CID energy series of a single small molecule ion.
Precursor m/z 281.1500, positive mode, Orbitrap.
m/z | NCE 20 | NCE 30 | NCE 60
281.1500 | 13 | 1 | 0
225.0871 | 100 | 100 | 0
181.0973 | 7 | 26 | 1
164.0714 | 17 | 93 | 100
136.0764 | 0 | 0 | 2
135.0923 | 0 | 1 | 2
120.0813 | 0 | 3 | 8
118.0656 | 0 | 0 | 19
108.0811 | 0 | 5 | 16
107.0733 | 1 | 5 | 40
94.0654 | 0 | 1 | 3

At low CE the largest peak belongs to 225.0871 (C10H13N2O4+); by high CE, 164.0714 (C9H10NO2+) is largest.
adduct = [M+H]+
fragments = 225.0871 C10H13N2O4+; 181.0973 C9H13N2O2+; 164.0714 C9H10NO2+; 118.0656 C8H8N+; 108.0811 C7H10N+; 107.0733 C7H9N+
formula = C14H20N2O4
smiles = O=C(NC(Cc1ccnc(C)c1)C(=O)O)OC(C)(C)C
